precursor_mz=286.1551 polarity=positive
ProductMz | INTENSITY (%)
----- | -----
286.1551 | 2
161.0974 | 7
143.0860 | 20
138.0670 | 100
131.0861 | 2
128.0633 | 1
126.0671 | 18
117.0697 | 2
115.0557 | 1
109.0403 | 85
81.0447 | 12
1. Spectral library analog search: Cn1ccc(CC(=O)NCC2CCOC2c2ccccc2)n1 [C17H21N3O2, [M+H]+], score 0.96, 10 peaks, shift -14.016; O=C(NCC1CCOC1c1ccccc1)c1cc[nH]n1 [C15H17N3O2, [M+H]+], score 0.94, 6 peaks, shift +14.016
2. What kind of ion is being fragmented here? [M+H]+
3. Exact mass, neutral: 285.1477
4. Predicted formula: C16H19N3O2
5. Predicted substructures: amide, benzene ring, pyrazole
6. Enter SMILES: O=C(Cc1ccn[nH]1)NCC1CCOC1c1ccccc1
7. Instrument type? Bruker timsTOF Pro 2
8. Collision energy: 20 eV
9. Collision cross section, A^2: 168.2
